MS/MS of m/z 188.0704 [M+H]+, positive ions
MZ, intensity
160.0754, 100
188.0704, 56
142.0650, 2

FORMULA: C11H9NO2
FRAGMENTS: 160.0754 C10H10NO+
CLASS: Organoheterocyclic compounds / Quinolines and derivatives
GROUPS: carboxylic acid; benzene ring; pyridine
SMILES: Cc1cc(C(=O)O)nc2ccccc12
NAME: 4-methylquinoline-2-carboxylic acid
INSTRUMENT: Orbitrap ID-X
COLLISION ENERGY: NCE 20
